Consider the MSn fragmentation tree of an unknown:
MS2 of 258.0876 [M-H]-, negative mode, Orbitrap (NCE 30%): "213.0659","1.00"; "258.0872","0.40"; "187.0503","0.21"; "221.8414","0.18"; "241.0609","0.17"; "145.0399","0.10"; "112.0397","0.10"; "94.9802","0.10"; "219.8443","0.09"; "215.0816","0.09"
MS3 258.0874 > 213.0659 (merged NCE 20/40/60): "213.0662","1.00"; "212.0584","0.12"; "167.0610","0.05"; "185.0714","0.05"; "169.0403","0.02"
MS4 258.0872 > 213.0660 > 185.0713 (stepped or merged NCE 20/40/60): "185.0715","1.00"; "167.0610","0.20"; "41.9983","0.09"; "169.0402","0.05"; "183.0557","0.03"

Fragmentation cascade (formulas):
C13H12N3O3- -(CH3NO)-> C12H9N2O2- -(CO)-> C11H9N2O-
{"formula": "C13H13N3O3", "smiles": "C1CC(=O)NC(=O)C1N1Cc2c(N)cccc2C1=O", "name": "Lenalidomide"}
